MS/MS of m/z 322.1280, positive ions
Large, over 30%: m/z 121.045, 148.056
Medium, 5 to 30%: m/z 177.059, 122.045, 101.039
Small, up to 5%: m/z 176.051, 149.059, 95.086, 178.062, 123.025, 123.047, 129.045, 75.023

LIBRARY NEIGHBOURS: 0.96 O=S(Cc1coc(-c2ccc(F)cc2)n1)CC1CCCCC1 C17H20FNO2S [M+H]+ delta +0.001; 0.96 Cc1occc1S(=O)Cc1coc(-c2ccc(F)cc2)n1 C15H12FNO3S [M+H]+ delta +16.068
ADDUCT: [M+H]+
CANDIDATE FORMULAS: C17H20FNO2S (+2.6 ppm), C12H16ClN9 (-3.1 ppm), C17H15N5O2 (-5.8 ppm), C11H20ClF4N3O (-7.4 ppm); 45 CHNOPSFCl formulas within 10 ppm
FORMULA: C17H20FNO2S
SMILES: O=S(Cc1coc(-c2cccc(F)c2)n1)CC1CCCCC1
INSTRUMENT: Bruker timsTOF Pro 2
COLLISION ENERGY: 40 eV
CCS: 176.9
